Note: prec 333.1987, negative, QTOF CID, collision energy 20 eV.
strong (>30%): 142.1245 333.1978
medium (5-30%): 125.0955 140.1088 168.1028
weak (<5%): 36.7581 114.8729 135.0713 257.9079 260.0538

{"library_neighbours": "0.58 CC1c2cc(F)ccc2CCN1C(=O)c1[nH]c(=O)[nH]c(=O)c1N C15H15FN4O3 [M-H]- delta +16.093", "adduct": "[M-H]-", "formula": "C19H27FN2O2", "smiles": "O=C(NCCC1CCCCC1O)NC1CC(c2ccccc2F)C1"}
